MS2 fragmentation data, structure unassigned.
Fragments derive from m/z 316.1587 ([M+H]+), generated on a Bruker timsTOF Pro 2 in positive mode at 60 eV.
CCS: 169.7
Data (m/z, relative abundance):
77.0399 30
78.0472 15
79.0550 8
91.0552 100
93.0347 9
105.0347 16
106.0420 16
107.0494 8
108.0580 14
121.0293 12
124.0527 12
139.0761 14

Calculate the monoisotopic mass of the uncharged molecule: 315.1504. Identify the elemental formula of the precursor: C15H26NO4S+. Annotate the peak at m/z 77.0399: C6H5+. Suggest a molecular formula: C15H25NO4S. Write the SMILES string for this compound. CCCN(CCC)S(=O)(=O)c1cc(OC)c(C)cc1OC.
